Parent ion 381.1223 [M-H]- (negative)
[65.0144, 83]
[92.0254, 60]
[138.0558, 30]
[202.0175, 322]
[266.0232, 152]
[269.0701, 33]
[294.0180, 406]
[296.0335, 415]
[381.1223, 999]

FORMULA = C19H19ClN6O
FRAGMENTS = 296.0335 C14H7ClN5O-, 294.0180 C14H5ClN5O-, 266.0232 C13H5ClN5-
SMILES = CC(CN(C)C)Oc1nc(Nc2cc3cccc(Cl)c3cn2)cnc1C#N
INSTRUMENT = Orbitrap ID-X
COLLISION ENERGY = merged NCE 20/45/60
